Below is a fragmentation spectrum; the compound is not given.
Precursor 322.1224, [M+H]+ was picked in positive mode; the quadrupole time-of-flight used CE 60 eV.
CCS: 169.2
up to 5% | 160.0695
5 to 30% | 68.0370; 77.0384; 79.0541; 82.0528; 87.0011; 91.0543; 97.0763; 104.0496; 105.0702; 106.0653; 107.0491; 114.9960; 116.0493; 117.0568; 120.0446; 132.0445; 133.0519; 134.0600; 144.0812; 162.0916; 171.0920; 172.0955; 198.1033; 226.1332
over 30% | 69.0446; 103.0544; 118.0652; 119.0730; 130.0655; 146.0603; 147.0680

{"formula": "C15H19N3O3S", "smiles": "CCn1cncc1S(=O)(=O)N1CCCc2cccc(OC)c21"}
